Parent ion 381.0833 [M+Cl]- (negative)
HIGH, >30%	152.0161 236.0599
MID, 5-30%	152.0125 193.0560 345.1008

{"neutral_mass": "346.1129", "formula": "C18H16F2N2O3", "groups": "amide; lactam; benzene ring; aryl fluoride", "smiles": "O=C1CCC(C(=O)Nc2ccc(OCc3cccc(F)c3)c(F)c2)N1", "instrument": "Bruker timsTOF Pro 2", "collision_energy": "stepped 20/40/60 eV", "ccs": "196.7"}
